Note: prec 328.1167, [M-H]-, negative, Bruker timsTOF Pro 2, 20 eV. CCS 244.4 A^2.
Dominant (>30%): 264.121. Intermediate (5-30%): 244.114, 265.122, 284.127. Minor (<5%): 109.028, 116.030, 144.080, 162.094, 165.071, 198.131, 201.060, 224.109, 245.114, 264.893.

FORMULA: C16H18F3NO3
GROUPS: carboxylic acid, amide, benzene ring, pyrrolidine, trifluoromethyl
SMILES: CC(C)c1ccc(C(=O)N2CCC(C(=O)O)(C(F)(F)F)C2)cc1
NAME: 1-[4-(propan-2-yl)benzoyl]-3-(trifluoromethyl)pyrrolidine-3-carboxylic acid
